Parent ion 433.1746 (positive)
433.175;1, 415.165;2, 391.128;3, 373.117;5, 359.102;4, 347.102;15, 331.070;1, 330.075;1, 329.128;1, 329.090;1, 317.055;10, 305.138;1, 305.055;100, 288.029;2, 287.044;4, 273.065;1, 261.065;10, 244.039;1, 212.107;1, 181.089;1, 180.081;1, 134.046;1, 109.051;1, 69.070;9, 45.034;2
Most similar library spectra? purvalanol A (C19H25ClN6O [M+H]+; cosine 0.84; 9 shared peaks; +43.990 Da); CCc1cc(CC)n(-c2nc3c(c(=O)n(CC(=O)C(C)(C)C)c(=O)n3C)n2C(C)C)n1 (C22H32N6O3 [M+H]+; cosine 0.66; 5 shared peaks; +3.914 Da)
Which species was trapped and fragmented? [M+H]+
Calculate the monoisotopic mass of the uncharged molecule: 432.1677
Formulas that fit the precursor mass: C20H25ClN6O3 (-0.8 ppm), C24H27F2O3P (+1.7 ppm), C16H31F2N2O5PS (+3.2 ppm), C21H25F5N2S (+3.4 ppm); 98 CHNOPSFCl formulas within 5 ppm
Which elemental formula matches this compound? C20H25ClN6O3
Product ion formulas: 347.102 C15H16ClN6O2+, 317.055 C13H10ClN6O2+, 305.055 C12H10ClN6O2+, 261.065 C11H10ClN6+, 69.070 C5H9+
Compound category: Purines and purine derivatives
Annotated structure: c1(C(=O)O)ccc(Nc2nc(NC(CO)C(C)C)nc3c2ncn3C(C)C)cc1Cl
Substance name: Purvalanol B
Instrument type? Orbitrap ID-X
Which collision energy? NCE 45
